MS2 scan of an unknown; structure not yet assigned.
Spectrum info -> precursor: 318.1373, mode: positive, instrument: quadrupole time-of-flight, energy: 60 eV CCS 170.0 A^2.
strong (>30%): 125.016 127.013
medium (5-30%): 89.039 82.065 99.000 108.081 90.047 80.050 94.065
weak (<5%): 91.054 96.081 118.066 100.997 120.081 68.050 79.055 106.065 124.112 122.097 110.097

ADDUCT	[M+H]+
FORMULA	C17H20ClN3O
SMILES	Clc1ccc(Cc2noc(C3CCN(C4CC4)CC3)n2)cc1
